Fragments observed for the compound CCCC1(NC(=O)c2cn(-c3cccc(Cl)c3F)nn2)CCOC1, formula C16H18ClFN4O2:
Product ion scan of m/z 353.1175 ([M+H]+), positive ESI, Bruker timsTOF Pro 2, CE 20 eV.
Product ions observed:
353.1186 999
325.1129 62
241.0295 426
213.0231 187
195.9970 450
170.0174 324
135.0486 81
113.0971 438
Collision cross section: 183.6
